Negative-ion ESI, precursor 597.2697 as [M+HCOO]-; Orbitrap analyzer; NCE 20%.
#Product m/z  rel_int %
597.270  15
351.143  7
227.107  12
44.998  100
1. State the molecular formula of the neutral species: C32H40O8
2. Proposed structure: O=C(C)OC1CC(C)(O)C2CC=C(C)C2C2OC(=O)C3(CC45C=CC3(C)C4C3OC(=O)C(=C)C3CCC5(C)O)C12
3. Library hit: Handelin
4. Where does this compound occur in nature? Chrysanthemum ornatum, Chrysanthemum lavandulifolium, Chrysanthemum lavandulaefolium, Chrysanthemum boreale
